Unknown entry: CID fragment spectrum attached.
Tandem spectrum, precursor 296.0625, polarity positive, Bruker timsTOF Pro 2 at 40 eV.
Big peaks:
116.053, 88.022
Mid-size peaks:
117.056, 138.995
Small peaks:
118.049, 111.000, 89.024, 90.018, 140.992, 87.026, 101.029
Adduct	[M+H]+
Formula	C13H14ClN3OS
Smiles	Clc1ccc(-c2nc(CN3CCSCC3)no2)cc1
